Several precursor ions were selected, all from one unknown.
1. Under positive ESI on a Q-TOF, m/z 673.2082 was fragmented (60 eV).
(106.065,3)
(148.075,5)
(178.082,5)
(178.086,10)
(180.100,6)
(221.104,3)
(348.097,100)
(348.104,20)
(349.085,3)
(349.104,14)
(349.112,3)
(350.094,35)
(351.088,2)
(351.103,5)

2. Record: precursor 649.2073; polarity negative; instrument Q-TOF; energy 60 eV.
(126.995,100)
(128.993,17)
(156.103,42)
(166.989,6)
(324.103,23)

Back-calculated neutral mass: 325.1095 from 673.2082 as [2M+Na]+; 325.1073 from 649.2073 as [2M-H]-.
Question: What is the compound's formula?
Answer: C16H20ClNO4
Question: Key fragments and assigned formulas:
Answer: from the [2M-H]- precursor, 166.989 C8H4ClO2-; 156.103 C8H14NO2-; 126.995 C6H4ClO-
Question: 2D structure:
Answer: O=C(O)CCC1CCCN(C(=O)COc2ccccc2Cl)C1
